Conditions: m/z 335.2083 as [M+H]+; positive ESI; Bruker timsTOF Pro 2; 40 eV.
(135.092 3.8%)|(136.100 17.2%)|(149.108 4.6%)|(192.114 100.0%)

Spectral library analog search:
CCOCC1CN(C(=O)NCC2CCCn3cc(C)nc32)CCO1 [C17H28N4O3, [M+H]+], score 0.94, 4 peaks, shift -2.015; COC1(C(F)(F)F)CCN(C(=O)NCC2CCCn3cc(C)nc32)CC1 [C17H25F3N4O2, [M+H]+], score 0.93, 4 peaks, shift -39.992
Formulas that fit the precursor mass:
C17H26N4O3 (+1.6 ppm), C16H31ClN2O3 (-3.9 ppm), C12H24F2N8O (-9.2 ppm), C17H31FO3S (+9.7 ppm); 21 CHNOPSFCl formulas within 10 ppm
Candidate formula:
C17H26N4O3
Looking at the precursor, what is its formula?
C17H27N4O3+
Rings/DBs:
7
Structure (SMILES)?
C1C(C(=O)O)CC(C)CN1C(=O)NCC1CCCn2cc(C)nc21
